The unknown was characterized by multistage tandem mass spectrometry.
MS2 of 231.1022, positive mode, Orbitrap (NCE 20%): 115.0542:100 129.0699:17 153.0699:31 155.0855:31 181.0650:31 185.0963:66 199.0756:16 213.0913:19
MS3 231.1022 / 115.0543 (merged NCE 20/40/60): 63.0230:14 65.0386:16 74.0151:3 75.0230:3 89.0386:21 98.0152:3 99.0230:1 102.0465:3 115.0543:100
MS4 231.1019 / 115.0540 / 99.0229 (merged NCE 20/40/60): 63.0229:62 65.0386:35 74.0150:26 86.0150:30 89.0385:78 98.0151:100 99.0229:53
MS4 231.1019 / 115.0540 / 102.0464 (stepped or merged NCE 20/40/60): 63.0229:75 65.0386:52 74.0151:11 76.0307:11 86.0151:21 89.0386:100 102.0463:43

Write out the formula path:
C14H15O3+, minus C5H8O3 gives C9H7+, minus CH4 gives C8H3+
C14H15O3+, minus C5H8O3 gives C9H7+, minus CH gives C8H6+
Ion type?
[M+H]+
What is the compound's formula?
C14H14O3
Which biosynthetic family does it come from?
Shikimates and Phenylpropanoids > Styrylpyrones
What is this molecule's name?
Kawain
SMILES:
COC1=CC(=O)OC(C=Cc2ccccc2)C1
